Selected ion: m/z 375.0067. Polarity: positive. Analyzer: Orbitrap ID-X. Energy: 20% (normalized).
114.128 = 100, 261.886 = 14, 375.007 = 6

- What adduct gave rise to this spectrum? [M+H]+
- Empirical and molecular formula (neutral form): C14H20Br2N2
- Which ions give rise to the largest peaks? 261.886 C7H6Br2N+; 114.128 C7H16N+
- What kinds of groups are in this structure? tertiary amine; aniline nitrogen; benzene ring; aryl bromide
- 2D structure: C1CCC(N(C)Cc2cc(Br)cc(Br)c2N)CC1
- What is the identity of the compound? bromhexine
